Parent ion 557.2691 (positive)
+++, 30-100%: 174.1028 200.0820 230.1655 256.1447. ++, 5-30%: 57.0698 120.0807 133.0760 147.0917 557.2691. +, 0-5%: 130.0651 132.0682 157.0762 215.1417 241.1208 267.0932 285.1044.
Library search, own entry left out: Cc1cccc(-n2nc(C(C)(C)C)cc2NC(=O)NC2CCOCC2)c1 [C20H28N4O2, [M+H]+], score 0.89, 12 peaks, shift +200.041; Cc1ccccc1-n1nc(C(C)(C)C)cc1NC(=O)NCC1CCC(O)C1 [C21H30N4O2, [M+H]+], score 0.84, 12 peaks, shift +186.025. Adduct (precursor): [M+H]+. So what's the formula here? C31H33FN6O3. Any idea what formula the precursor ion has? C31H34FN6O3+. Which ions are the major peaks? 285.1044 C16H14FN2O2+, 256.1447 C15H18N3O+, 230.1655 C14H20N3+, 200.0820 C11H10N3O+, 174.1028 C10H12N3+, 147.0917 C9H11N2+, 133.0760 C8H9N2+, 57.0698 C4H9+. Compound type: Pyrazoles. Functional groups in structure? alcohol; urea; benzene ring; pyrazole; aryl fluoride. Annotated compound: Pexmetinib. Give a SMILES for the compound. Cc1ccc(-n2nc(C(C)(C)C)cc2NC(=O)NCc2cc(F)ccc2Oc2ccc3c(cnn3CCO)c2)cc1. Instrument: Orbitrap ID-X. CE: NCE 20/45/60 merged.
